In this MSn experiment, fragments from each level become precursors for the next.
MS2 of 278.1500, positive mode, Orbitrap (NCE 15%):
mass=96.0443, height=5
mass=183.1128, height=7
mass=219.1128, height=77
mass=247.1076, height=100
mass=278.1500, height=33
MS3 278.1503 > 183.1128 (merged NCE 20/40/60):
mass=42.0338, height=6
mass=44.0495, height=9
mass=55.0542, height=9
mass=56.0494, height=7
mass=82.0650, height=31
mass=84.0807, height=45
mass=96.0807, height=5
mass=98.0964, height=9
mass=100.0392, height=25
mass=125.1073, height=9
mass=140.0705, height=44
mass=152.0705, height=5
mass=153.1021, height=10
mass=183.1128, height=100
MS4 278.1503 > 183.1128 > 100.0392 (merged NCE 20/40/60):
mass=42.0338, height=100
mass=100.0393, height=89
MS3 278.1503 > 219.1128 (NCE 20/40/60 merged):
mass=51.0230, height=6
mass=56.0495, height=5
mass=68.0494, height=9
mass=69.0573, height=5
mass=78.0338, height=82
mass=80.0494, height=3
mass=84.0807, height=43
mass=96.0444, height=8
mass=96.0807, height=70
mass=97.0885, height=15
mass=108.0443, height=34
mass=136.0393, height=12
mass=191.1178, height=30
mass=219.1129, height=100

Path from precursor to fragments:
C14H20N3O3+ -(C5H5NO)-> C9H15N2O2+ -(C5H9N)-> C4H6NO2+
C14H20N3O3+ -(C2H5NO)-> C12H15N2O2+
Question: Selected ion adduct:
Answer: [M+H]+
Question: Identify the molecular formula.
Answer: C14H19N3O3
Question: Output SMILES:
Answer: CNC(=O)C1CCCCN1C(=O)COc1cccnc1
